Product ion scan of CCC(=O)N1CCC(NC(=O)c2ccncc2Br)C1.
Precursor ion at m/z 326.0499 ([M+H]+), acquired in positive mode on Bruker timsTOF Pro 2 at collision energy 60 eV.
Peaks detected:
strong (>30%): 128.9340 155.9449 183.9404
weak (<5%): 70.0660 118.0530 157.9602
Collision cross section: 165.7
